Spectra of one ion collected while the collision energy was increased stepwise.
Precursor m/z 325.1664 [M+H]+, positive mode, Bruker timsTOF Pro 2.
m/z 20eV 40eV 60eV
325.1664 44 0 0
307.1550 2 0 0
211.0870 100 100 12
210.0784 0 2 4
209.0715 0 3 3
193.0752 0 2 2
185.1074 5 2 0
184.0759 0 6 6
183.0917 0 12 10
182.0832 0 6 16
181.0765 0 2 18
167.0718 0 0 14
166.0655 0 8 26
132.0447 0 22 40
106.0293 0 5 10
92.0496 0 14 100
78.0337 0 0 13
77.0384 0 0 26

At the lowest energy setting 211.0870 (C13H11N2O+) is the base peak; at the highest, 92.0496 (C6H6N+) is.
1. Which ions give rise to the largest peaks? 211.0870 C13H11N2O+; 183.0917 C12H11N2+; 182.0832 C12H10N2+; 181.0765 C12H9N2+; 167.0718 C12H9N+; 166.0655 C12H8N+; 132.0447 C8H6NO+; 92.0496 C6H6N+
2. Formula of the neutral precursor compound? C18H20N4O2
3. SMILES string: CN1CCC(NC(=O)c2ccccc2NCc2cccnc2)C1=O
